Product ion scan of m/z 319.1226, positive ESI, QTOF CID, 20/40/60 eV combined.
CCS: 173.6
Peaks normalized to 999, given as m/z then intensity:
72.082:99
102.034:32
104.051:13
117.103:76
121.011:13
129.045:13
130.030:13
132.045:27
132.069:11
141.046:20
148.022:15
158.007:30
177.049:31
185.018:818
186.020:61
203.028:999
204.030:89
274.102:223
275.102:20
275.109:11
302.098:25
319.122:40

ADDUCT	[M+H]+
FORMULA	C15H18N4O2S
SMILES	CC(C)C(NC(=O)Nc1csnc1-c1ccccc1)C(N)=O
NAME	(2S)-3-methyl-2-{[(3-phenyl-1,2-thiazol-4-yl)carbamoyl]amino}butanamide
